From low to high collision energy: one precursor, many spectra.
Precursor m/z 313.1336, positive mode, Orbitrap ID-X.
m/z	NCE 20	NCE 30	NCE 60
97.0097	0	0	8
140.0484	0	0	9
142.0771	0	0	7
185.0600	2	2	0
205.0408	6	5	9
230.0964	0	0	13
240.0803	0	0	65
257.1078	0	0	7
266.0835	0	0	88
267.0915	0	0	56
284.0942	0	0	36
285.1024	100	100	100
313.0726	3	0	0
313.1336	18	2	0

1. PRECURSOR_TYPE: [M+H]+
2. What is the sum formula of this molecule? C21H16N2O
3. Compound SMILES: CCOc1nc2c(c(-c3ccccc3)c1C#N)Cc1ccccc1-2
